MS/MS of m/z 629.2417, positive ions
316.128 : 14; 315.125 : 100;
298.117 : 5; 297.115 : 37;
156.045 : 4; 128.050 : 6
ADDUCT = [2M+H]+
FORMULA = C19H14N4O
SMILES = O=C(Nc1cccc(-c2ccn[nH]2)c1)c1ccc2ccccc2n1
INSTRUMENT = Bruker timsTOF Pro 2
COLLISION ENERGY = 40 eV
CCS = 260.9
